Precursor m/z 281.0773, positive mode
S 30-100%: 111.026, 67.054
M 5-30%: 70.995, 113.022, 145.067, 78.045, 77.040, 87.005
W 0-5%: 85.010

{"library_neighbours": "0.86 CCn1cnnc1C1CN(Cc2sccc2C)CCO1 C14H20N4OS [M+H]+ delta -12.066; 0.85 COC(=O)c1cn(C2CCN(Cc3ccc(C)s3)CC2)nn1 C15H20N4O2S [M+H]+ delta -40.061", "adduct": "[M+H]+", "candidate_formulas": "C18H10F2O (+0.2 ppm), C13H16N2OS2 (-1.4 ppm), C13H8N6O2 (-3.0 ppm), C11H7F3N6 (+5.7 ppm), C12H15ClF2O3 (+8.0 ppm); 45 CHNOPSFCl formulas within 10 ppm", "formula": "C13H16N2OS2", "fragments": "111.026 C6H7S+; 85.010 C4H5S+", "groups": "urea, thiophene", "smiles": "Cc1ccsc1CNC(=O)NCc1sccc1C", "instrument": "Bruker timsTOF Pro 2", "collision_energy": "60 eV", "ccs": "236.7"}
